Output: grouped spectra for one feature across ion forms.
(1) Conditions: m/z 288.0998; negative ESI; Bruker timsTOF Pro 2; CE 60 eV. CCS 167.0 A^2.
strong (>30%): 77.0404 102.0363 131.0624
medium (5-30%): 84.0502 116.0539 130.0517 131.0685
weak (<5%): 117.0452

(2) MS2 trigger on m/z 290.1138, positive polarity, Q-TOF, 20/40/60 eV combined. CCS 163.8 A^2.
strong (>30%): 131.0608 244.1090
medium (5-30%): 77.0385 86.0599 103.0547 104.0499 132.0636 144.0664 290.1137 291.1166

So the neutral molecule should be 289.1071 from 288.0998 as [M-H]-; 289.1065 from 290.1138 as [M+H]+.
1. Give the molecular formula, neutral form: C14H15N3O4
2. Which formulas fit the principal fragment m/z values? from the [M+H]+ precursor, 244.1090 C13H14N3O2+, 144.0664 C6H10NO3+, 131.0608 C8H7N2+, 86.0599 C4H8NO+, 77.0385 C6H5+
3. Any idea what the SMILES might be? O=C(O)C1COCCN1C(=O)Cn1ncc2ccccc21
